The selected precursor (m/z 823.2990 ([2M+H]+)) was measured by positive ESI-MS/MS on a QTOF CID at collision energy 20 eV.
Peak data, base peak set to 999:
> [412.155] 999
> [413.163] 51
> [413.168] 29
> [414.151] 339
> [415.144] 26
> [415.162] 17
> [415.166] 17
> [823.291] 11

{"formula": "C21H22ClN5O2"}
